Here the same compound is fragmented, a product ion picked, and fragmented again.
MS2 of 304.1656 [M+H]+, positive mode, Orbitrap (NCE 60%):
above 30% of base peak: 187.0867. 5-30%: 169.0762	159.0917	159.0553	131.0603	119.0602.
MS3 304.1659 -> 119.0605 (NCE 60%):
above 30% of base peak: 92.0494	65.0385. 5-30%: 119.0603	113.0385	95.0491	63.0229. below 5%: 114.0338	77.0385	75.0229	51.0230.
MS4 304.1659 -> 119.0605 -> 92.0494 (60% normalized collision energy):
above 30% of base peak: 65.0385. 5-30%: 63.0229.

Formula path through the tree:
C16H22N3O3+ -(C9H15NO3)-> C7H7N2+ -(CHN)-> C6H6N+
{"formula": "C16H21N3O3", "name": "Bamaquimast", "smiles": "CCCn1c(=O)c(CCCOC(=O)NC)nc2ccccc21"}
